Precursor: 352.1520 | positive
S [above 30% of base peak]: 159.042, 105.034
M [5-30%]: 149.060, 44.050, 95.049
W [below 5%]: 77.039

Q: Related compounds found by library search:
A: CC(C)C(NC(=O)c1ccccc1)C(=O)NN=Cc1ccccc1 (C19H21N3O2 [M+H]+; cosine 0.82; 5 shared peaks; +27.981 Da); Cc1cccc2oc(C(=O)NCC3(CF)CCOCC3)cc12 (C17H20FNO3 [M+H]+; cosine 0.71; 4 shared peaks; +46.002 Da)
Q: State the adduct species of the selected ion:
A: [M+H]+
Q: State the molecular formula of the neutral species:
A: C19H20F3NO2
Q: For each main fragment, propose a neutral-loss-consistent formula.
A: 159.042 C8H6F3+, 149.060 C9H9O2+, 105.034 C7H5O+, 95.049 C6H7O+, 44.050 C2H6N+
Q: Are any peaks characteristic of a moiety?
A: 105.034 = benzoyl, 77.039 = phenyl
Q: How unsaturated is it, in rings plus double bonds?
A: 9
Q: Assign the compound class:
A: Benzoic acids and derivatives
Q: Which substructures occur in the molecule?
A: ester, secondary amine, benzene ring, trifluoromethyl
Q: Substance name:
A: benfluorex
Q: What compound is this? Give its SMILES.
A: CC(Cc1cccc(C(F)(F)F)c1)NCCOC(=O)c1ccccc1
Q: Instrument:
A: Orbitrap ID-X
Q: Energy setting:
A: 60% (normalized)
